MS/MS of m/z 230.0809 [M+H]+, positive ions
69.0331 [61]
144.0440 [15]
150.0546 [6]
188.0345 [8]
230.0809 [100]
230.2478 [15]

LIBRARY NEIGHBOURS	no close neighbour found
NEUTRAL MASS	229.0739
FORMULA	C13H11NO3
RDBE	9
SMILES	O=C(O)c1c(-c2ccccc2)noc1C1CC1
INSTRUMENT	Orbitrap ID-X
COLLISION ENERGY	NCE 20
